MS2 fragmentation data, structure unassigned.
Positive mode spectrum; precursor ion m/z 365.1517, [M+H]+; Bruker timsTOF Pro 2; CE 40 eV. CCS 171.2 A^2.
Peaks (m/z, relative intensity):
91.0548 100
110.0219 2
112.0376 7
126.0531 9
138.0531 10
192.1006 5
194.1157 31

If [M+H]+ is correct, the neutral compound is 365.1517 - 1.0073 = 364.1444 Da.
Taking C16H23F3N2O2S from the 91 candidates at 10 ppm (+3.3 ppm error, RDBE 5).
Fragment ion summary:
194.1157 C9H15F3N+, loss of C7H9NO2S
192.1006 C9H13F3N+, loss of C7H11NO2S
138.0531 C5H7F3N+, loss of C11H17NO2S
126.0531 C4H7F3N+, loss of C12H17NO2S
112.0376 C3H5F3N+, loss of C13H19NO2S
Note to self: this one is CC(NS(=O)(=O)Cc1ccccc1)C1CCN(CC(F)(F)F)CC1, C16H23F3N2O2S.
